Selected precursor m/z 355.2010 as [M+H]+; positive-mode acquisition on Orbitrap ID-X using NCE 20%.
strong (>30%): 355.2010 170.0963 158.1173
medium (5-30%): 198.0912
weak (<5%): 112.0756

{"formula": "C21H26N2O3", "rdbe": "10", "smiles": "CCOC(=O)C1CCN(C(=O)Cc2cccn2-c2ccc(C)cc2)CC1", "name": "ETHYL 1-{2-[1-(4-METHYLPHENYL)-1H-PYRROL-2-YL]ACETYL}PIPERIDINE-4-CARBOXYLATE"}
